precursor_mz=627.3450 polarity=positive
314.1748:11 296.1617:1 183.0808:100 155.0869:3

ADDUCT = [2M+H]+
FORMULA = C19H23NO3
FRAGMENTS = 314.1748 C19H24NO3+; 183.0808 C13H11O+
GROUPS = amide, alcohol, benzene ring, piperidine
NAME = 1-(2,6-dimethylnaphthalene-1-carbonyl)-4-(hydroxymethyl)piperidin-4-ol
SMILES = Cc1ccc2c(C(=O)N3CCC(O)(CO)CC3)c(C)ccc2c1
INSTRUMENT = Bruker timsTOF Pro 2
COLLISION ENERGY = 60 eV
CCS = 253.3
